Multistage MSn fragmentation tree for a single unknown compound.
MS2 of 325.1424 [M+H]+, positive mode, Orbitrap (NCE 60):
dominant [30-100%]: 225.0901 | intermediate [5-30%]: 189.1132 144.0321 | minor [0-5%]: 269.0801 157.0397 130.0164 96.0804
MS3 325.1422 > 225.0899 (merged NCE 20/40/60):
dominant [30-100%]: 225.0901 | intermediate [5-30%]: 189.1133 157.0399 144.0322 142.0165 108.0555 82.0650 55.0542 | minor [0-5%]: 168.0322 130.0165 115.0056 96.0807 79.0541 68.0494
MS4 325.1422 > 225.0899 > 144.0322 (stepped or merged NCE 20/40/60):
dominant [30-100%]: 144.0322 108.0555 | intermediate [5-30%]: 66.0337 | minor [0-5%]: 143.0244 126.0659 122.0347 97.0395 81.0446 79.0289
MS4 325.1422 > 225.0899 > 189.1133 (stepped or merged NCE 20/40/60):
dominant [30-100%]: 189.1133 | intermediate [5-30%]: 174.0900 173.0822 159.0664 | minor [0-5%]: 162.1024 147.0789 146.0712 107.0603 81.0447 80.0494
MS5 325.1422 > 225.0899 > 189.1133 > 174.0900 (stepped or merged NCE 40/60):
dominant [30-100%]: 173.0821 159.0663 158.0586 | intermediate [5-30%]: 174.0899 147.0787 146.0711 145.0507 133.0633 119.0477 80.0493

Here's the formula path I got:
C15H22ClN4O2+ -(C5H8O2)-> C10H14ClN4+ -(C5H7N)-> C5H7ClN3+
C15H22ClN4O2+ -(C5H8O2)-> C10H14ClN4+ -(ClH)-> C10H13N4+ -(CH3)-> C9H10N4+
{"formula": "C15H21ClN4O2", "smiles": "CC(C)(C)OC(=O)N1C2CCC1CN(c1ccnc(Cl)n1)C2"}
